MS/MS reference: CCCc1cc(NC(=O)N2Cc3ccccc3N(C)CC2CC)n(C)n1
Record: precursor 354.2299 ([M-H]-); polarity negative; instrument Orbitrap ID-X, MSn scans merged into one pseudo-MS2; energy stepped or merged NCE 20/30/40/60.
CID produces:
{70.066,76 94.041,4 106.066,4 116.051,12 120.082,4 123.080,15 134.098,5 138.103,17 148.113,8 187.124,5 189.140,100 354.229,74}
